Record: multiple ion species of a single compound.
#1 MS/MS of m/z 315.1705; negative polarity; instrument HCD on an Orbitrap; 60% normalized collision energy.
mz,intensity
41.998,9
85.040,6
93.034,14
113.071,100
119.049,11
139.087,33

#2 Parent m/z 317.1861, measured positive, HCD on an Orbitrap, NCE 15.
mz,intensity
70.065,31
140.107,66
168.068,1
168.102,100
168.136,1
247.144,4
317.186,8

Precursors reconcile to 316.1778 from 315.1705 as [M-H]-, 316.1788 from 317.1861 as [M+H]+.
Formula	C18H24N2O3
Fragments	from the [M+H]+ precursor, 247.144 C14H19N2O2+, 168.102 C9H14NO2+, 140.107 C8H14NO+, 70.065 C4H8N+
Smiles	c1ccc2c(c1)CC(NC(=O)C1CCCN1C(=O)CCC)CO2
